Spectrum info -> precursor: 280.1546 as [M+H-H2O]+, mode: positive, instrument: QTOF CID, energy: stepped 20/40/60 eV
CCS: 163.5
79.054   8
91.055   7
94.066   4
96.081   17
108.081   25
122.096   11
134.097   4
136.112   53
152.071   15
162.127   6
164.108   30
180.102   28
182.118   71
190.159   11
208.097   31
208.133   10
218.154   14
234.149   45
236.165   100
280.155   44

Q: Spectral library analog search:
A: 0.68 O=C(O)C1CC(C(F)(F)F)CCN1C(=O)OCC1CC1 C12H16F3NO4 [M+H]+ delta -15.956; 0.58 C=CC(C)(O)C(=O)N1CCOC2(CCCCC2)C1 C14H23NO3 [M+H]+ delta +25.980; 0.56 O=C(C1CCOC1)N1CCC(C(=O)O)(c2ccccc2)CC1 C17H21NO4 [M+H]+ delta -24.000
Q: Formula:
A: C15H23NO5
Q: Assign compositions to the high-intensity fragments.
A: 236.165 C14H22NO2+; 182.118 C10H16NO2+; 136.112 C9H14N+
Q: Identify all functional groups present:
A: carboxylic acid; alcohol; carbamate; piperidine
Q: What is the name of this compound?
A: 1-{1-[(cyclopropylmethoxy)carbonyl]-3-hydroxypiperidin-3-yl}cyclobutane-1-carboxylic acid
Q: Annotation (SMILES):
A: O=C(OCC1CC1)N1CCCC(O)(C2(C(=O)O)CCC2)C1
